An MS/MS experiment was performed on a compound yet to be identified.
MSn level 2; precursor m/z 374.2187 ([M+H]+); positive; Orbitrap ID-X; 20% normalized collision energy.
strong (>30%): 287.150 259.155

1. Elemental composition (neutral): C19H27N5O3
2. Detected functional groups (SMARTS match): amide, piperidine, morpholine, pyrrolidine
3. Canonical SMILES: O=C(C1CCCCN1C(=O)c1ccc(N2CCCC2)nn1)N1CCOCC1
